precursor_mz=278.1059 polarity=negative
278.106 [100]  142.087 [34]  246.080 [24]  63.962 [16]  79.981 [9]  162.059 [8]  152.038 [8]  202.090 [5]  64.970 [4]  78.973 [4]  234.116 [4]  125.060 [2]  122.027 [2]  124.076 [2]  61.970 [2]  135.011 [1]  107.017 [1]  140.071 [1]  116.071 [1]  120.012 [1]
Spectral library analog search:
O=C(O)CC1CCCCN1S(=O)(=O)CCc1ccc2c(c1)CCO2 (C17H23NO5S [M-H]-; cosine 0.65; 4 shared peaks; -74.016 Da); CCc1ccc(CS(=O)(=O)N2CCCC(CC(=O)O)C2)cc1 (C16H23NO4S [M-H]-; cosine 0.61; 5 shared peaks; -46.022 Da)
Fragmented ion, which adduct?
[M-H]-
What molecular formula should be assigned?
C11H21NO5S
Groups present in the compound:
carboxylic acid, methoxy, sulfonamide
Elucidated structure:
COCC(C)S(=O)(=O)NC1CCC(C(=O)O)CC1
Instrument:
Orbitrap ID-X
Collision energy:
stepped or merged NCE 20/30/45/60
